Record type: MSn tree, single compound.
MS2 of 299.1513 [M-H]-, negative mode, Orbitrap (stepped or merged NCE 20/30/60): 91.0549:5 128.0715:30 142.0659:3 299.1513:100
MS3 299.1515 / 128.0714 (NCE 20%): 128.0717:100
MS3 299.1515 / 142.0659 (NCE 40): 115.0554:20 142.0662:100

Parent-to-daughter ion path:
C16H19N4O2-, minus C10H9N3 gives C6H10NO2-
Which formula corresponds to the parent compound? C16H20N4O2
Please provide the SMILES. c1ccccc1Cn1cc(CN2CCCCC2C(=O)O)nn1
